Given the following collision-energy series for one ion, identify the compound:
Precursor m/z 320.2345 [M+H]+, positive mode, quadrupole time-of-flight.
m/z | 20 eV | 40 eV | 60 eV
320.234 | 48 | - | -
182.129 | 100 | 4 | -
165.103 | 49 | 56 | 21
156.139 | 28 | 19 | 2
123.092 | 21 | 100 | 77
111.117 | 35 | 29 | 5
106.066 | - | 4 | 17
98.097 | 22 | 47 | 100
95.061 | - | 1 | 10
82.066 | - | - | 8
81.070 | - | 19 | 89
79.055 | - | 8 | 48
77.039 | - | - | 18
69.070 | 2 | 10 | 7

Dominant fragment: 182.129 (C9H16N3O+) at low energy, 98.097 (C6H12N+) at high energy.
fragments	182.129 C9H16N3O+; 165.103 C9H13N2O+; 156.139 C9H18NO+; 123.092 C7H11N2+; 111.117 C8H15+; 106.066 C7H8N+; 98.097 C6H12N+; 81.070 C6H9+
formula	C18H29N3O2
smiles	Cc1nc(C2(NC(=O)C(C)CC3CCCC3)CCCCC2)no1
